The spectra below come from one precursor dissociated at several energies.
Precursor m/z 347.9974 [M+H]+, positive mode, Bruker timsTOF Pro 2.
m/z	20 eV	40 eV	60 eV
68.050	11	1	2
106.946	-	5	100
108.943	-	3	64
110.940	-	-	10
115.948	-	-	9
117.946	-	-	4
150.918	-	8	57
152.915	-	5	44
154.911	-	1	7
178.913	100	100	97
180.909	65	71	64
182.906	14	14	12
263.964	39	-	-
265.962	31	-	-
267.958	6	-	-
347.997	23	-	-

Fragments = 263.964 C9H8Cl2NO2S+; 178.913 C5HCl2OS+; 150.918 C4HCl2S+; 68.050 C4H6N+
Formula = C12H11Cl2N3O3S
Smiles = c1c(Cl)sc(Cl)c1C(=O)N1CC(O)CC1c1nc(C)no1
